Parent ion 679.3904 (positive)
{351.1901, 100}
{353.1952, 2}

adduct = [2M+Na]+
formula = C17H24N6O
fragments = 351.1901 C17H24N6NaO+
instrument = Bruker timsTOF Pro 2
collision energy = 40 eV
ccs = 252.3
